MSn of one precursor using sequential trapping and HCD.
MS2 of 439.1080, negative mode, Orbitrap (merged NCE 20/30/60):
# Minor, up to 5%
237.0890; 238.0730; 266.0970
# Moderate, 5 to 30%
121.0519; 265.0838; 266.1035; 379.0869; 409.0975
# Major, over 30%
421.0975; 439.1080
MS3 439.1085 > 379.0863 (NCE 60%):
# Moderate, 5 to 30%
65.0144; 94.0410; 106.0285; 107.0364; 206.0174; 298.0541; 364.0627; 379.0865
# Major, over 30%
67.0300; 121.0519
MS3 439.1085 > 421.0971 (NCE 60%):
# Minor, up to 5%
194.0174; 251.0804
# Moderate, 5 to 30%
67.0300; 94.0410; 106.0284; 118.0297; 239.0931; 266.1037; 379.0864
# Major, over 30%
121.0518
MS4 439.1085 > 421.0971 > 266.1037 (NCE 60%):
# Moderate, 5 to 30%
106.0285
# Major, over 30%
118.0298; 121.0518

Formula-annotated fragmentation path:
C21H17ClFN6O2- -(C2H4O2)-> C19H13ClFN6-
C21H17ClFN6O2- -(H2O)-> C21H15ClFN6O- -(C7H3ClFN)-> C14H12N5O-
Fragmented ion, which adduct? [M-H]-. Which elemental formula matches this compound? C21H18ClFN6O2. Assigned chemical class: Diazines / Pyrimidines and pyrimidine derivatives. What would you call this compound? Ravoxertinib. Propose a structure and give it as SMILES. c1(-c2ccn(C(CO)c3ccc(Cl)c(F)c3)c(=O)c2)ccnc(Nc2ccnn2C)n1.
